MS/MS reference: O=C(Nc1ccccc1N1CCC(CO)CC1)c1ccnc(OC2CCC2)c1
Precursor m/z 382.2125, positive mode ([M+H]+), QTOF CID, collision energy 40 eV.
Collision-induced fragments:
94.0295:14 119.0615:21 122.0244:99 132.0695:19 148.0763:9 159.0928:17 171.0927:28 173.1079:50 176.0717:97 185.1080:9 187.1239:14 201.1033:58 202.1106:62 203.1184:71 205.1344:100 292.1448:15 310.1554:44 328.1662:35 364.2033:43 382.2136:59
Collision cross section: 201.4
